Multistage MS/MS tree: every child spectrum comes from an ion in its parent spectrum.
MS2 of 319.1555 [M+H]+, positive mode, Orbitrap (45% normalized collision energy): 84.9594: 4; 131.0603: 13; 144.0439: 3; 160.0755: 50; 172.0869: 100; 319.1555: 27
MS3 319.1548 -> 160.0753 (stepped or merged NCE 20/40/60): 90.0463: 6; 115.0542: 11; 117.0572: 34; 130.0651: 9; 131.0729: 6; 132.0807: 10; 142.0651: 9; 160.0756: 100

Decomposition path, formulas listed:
C19H19N4O+ -(C9H9N3)-> C10H10NO+
1. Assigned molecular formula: C19H18N4O
2. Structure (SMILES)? O=c1cccc2n1CC1CC2CN(c2cnc3ccccc3n2)C1
